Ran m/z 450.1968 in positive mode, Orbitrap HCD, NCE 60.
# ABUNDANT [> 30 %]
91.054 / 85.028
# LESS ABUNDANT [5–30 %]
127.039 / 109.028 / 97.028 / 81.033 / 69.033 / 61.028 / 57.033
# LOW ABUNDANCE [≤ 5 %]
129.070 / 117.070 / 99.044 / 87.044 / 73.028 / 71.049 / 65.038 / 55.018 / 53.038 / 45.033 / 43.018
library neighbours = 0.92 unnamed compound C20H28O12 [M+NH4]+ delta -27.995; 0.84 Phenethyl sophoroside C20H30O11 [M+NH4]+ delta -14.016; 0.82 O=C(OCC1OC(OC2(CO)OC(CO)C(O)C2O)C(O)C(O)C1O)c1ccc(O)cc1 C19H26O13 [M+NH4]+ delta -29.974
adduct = [M+NH4]+
formula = C19H28O11
fragments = 97.028 C5H5O2+, 91.054 C7H7+, 85.028 C4H5O2+, 69.033 C4H5O+, 61.028 C2H5O2+
name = Benzyl gentiobioside
smiles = OCC1OC(OCC2OC(OCc3ccccc3)C(O)C(O)C2O)C(O)C(O)C1O
main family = Rosaceae
